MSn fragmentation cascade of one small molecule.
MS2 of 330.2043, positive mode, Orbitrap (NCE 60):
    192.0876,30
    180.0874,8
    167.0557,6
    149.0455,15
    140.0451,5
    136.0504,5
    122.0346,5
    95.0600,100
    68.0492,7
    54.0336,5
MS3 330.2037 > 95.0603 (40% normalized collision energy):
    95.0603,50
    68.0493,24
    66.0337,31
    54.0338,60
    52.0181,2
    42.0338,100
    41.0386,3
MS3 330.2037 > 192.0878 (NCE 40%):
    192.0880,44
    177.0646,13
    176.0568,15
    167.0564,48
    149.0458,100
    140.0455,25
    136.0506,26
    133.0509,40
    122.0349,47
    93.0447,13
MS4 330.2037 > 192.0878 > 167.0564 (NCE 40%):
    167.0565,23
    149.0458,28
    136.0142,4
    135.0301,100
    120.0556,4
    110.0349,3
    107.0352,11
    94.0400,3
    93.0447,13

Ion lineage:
C16H24N7O+ -(C11H17N5O)-> C5H7N2+
C16H24N7O+ -(C8H14N2)-> C8H10N5O+
{"adduct": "[M+H]+", "formula": "C16H23N7O", "smiles": "COc1nc(N(C)Cc2cnn(C)c2)nc2c1cnn2C(C)(C)C"}
